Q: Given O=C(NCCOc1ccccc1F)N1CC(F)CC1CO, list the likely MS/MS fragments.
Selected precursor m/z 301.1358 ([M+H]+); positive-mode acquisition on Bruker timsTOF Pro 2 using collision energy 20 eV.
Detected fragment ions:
+++ [> 30 %]:
120.082 [C5H11FNO+] / 301.136 [C14H19F2N2O3+]
++ [5–30 %]:
156.082 [C8H11FNO+] / 102.071 [C5H9FN+] / 146.062 [C6H9FNO2+]
+ [≤ 5 %]:
189.103 [C8H14FN2O2+] / 100.076 [C5H10NO+]
CCS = 166.2
